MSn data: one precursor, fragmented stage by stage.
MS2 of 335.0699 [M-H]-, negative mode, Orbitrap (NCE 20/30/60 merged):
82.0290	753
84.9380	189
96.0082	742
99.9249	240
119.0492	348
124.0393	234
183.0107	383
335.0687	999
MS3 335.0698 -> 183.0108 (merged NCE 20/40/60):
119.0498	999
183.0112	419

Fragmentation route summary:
C15H15N2O5S- -(C7H8N2O2)-> C8H7O3S-
{"formula": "C15H16N2O5S", "smiles": "CC(=O)c1cccc(S(=O)(=O)N2CC(N3C(=O)CCC3=O)C2)c1"}
